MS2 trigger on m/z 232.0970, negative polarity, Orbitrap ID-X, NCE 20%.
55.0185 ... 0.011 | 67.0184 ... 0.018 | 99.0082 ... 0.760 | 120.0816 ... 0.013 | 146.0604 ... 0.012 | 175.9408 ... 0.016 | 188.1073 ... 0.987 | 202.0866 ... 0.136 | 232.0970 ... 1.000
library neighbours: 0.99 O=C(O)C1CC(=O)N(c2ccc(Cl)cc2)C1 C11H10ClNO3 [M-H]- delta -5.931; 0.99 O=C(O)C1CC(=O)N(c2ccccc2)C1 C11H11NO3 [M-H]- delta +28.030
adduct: [M-H]-
neutral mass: 233.1052
candidate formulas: C7H16N5O2P (+0.5 ppm), C8H15F4NO2 (+1.7 ppm), C6H12FN7O2 (+2.7 ppm), C13H15NO3 (-3.9 ppm); 6 CHNOPSFCl formulas within 5 ppm
formula: C13H15NO3
precursor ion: C13H14NO3-
fragments: 202.0866 C12H12NO2-, 188.1073 C12H14NO-, 99.0082 C4H3O3-
neutral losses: CH2O (formaldehyde) to 202.0866, CO2 (carbon dioxide) to 188.1073
smiles: c1(N2CC(C(=O)O)CC2=O)ccc(C)c(C)c1
